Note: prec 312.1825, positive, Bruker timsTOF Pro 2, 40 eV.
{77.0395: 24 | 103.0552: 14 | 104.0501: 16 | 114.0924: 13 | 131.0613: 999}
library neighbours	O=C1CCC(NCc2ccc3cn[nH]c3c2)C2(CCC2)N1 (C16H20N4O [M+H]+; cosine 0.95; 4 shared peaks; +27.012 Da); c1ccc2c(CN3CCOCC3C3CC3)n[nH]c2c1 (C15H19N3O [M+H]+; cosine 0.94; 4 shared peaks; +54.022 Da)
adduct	[M+H]+
formula	C17H21N5O
smiles	c12cccc(CNC3CC(Cn4cccn4)CC3O)c1[nH]nc2
